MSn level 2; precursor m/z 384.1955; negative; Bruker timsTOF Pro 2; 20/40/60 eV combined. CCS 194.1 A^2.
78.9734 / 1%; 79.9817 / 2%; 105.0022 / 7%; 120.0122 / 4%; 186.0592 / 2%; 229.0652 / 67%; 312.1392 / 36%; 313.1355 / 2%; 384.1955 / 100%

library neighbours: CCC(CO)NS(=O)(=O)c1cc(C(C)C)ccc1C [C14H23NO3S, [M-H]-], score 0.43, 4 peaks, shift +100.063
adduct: [M-H]-
candidate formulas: C15H29F2N3O6 (+0.9 ppm), C18H31N3O4S (-1.9 ppm), C11H28FN9O3S (+2.1 ppm), C14H24F5N7 (+3.7 ppm), C20H33Cl2N3 (-6.2 ppm); 59 CHNOPSFCl formulas within 10 ppm
formula: C18H31N3O4S
precursor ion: C18H30N3O4S-
fragments: 312.1392 C14H22N3O3S-; 229.0652 C9H13N2O3S-; 105.0022 C3H5O2S-
rdbe: 5
smiles: O=C(NC1CCCN(S(=O)(=O)C2CC2)C1)N1CCCC(OC2CCC2)C1
